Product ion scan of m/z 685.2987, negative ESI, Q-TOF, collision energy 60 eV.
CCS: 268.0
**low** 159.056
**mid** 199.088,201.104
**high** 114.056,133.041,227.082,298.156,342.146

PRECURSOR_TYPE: [2M-H]-. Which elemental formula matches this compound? C18H21N3O4. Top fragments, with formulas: 342.146 C18H20N3O4-, 298.156 C17H20N3O2-, 227.082 C13H11N2O2-, 201.104 C12H13N2O-, 199.088 C12H11N2O-, 133.041 C7H5N2O-, 114.056 C5H8NO2-. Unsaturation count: 10. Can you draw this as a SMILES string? O=C(O)C1CCCN1C(=O)C1CCN(c2nc3ccccc3o2)CC1.
